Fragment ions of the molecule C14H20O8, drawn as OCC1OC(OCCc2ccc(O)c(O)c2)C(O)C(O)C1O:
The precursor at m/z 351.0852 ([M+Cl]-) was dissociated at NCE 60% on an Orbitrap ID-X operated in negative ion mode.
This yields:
strong: [59.0135 [C2H3O2-] 71.0135 [C3H3O2-] 135.0449 [C8H7O2-]]
medium: [57.0341 [C3H5O-] 85.0292 [C4H5O2-] 89.0241 [C3H5O3-] 101.0241 [C4H5O3-] 113.0243 [C5H5O3-]]
